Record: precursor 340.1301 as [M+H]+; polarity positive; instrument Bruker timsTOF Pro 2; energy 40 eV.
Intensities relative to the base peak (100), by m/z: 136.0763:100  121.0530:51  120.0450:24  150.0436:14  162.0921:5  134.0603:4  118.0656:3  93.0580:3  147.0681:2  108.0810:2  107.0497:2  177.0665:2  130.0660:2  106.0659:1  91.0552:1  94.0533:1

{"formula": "C18H17N3O4", "smiles": "COc1ccccc1N1CCC(Nc2ccc3oc(=O)[nH]c3c2)C1=O"}
